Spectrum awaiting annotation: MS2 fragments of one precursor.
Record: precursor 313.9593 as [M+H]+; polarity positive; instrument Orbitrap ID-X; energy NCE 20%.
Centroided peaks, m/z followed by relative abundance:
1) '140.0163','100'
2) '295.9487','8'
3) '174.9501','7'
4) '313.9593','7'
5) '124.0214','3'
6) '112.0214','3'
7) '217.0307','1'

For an [M+H]+ ion, the uncharged species has mass 313.9593 - 1.0073 = 312.9520 Da.
Allowing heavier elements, C10H8BrN3O2S fits at -0.1 ppm (RDBE 8).
Interpreting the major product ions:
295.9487 C10H7BrN3OS+, loss of water (H2O)
174.9501 C4H4BrN2O+, loss of C6H5NOS
140.0163 C6H6NOS+, loss of C4H3BrN2O
124.0214 C6H6NS+, loss of C4H3BrN2O2
These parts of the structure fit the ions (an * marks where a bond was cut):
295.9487 *CC(C*)(Oc1ncc(Br)cn1)c1nccs1
174.9501 *Oc1ncc(Br)cn1
140.0163 *C1(c2nccs2)COC1
Verdict: Brc1cnc(OC2(c3nccs3)COC2)nc1 (formula C10H8BrN3O2S).
